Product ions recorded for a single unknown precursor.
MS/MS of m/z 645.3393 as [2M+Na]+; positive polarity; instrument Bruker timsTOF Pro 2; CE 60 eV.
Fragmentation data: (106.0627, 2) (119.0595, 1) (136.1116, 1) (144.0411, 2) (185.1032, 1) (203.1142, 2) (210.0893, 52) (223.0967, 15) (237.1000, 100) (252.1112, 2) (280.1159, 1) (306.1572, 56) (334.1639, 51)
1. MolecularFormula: C17H21N5O
2. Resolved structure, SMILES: O=C(NC1(c2nnn(CC3CC3)n2)CCCC1)c1ccccc1
